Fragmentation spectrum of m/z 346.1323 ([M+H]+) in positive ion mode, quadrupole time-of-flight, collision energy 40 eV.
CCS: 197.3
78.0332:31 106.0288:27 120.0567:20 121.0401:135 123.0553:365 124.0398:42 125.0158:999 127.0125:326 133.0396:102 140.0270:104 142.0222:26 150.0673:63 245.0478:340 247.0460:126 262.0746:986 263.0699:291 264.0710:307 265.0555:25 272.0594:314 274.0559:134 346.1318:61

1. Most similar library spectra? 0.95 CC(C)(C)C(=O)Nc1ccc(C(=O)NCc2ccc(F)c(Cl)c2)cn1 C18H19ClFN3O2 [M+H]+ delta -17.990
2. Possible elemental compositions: C15H21ClFN3O3 (-1.5 ppm), C18H20ClN3O2 (+1.8 ppm), C13H26ClFNO4P (-6.3 ppm); 66 CHNOPSFCl formulas within 10 ppm
3. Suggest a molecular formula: C18H20ClN3O2
4. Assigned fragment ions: 272.0594 C14H11ClN3O+, 262.0746 C13H13ClN3O+, 245.0478 C13H10ClN2O+, 125.0158 C7H6Cl+, 123.0553 C6H7N2O+
5. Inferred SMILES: CC(C)(C)C(=O)Nc1ccc(C(=O)NCc2ccc(Cl)cc2)cn1
